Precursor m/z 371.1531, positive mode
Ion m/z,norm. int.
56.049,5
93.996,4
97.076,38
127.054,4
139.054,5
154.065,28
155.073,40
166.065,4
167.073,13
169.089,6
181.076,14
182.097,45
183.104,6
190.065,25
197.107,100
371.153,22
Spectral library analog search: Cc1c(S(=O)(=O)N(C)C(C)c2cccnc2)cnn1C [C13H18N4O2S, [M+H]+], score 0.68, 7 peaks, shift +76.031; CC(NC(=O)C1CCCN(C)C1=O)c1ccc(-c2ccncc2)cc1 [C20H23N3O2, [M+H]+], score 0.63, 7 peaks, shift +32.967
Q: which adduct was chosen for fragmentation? [M+H]+
If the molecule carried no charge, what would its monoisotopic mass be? 370.1463
Neutral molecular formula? C19H22N4O2S
What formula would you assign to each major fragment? 197.107 C13H13N2+; 182.097 C13H12N+; 155.073 C11H9N+
Which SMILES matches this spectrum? Cc1cnn(C)c1S(=O)(=O)N(C)C(C)c1cccc(-c2ccncc2)c1
Instrument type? Orbitrap ID-X, MSn scans merged into one pseudo-MS2
Collision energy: stepped or merged NCE 20/40/45/60
